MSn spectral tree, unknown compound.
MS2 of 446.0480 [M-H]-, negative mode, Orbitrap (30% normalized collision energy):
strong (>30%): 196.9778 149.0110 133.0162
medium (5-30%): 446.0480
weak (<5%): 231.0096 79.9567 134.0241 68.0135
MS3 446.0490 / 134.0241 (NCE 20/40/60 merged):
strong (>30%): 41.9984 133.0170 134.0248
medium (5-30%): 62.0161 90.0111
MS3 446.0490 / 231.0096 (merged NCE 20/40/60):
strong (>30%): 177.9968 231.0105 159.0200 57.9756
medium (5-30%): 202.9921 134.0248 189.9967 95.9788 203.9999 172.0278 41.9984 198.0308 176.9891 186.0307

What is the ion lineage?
C19H16N3O6S2-, minus C12H12N2O4S2 gives C7H4NO2-
MolecularFormula:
C19H17N3O6S2
Translate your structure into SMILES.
COc1ccc(CN(c2nccs2)S(=O)(=O)c2ccc3[nH]c(=O)oc3c2)c(OC)c1
